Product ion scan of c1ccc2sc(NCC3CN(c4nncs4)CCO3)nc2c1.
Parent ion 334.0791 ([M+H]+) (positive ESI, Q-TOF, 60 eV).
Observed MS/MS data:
++ [5–30 %]:
84.986 [C2HN2S+]; 86.007; 101.017; 114.012 [C3H4N3S+]; 130.066; 140.028 [C5H6N3S+]; 148.022 [C8H6NS+]; 150.027; 174.025 [C9H6N2S+]; 175.032 [C9H7N2S+]; 205.044 [C10H9N2OS+]
+++ [> 30 %]:
109.011; 128.028 [C4H6N3S+]; 134.006 [C7H4NS+]; 136.022 [C7H6NS+]; 149.029; 161.017 [C8H5N2S+]; 162.038 [C9H8NS+]; 163.033 [C8H7N2S+]; 189.048 [C10H9N2S+]
CCS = 169.8
